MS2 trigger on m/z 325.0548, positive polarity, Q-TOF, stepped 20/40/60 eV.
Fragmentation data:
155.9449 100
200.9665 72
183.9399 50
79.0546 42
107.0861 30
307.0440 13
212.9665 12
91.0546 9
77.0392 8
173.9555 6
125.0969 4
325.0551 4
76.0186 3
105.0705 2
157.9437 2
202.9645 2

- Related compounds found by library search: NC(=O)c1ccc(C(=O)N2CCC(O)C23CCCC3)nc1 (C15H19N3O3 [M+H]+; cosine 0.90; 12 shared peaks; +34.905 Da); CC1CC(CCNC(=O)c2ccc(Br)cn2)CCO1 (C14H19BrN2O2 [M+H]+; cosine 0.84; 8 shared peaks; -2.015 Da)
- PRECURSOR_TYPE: [M+H]+
- Based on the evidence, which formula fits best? C14H17BrN2O2
- Losses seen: H2O (water) to 307.0440
- Report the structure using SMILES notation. C1CC(O)C2(CCCC2)N1C(=O)c1ncccc1Br
